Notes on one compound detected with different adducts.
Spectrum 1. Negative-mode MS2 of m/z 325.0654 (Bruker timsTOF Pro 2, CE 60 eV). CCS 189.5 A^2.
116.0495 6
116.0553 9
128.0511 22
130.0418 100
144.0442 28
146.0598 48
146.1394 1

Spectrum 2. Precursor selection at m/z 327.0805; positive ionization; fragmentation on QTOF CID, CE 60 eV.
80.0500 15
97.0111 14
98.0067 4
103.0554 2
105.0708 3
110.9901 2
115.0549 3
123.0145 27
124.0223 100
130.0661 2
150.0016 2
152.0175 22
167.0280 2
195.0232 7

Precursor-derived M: 326.0727 from 325.0654 as [M-H]-; 326.0732 from 327.0805 as [M+H]+.
formula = C17H14N2O3S
fragments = from the [M+H]+ precursor, 152.0175 C7H6NOS+; 124.0223 C6H6NS+; 123.0145 C6H5NS+; 105.0708 C8H9+
smiles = c12ccccc1C(NC(=O)c1cnc(-c3ccco3)s1)C(O)C2
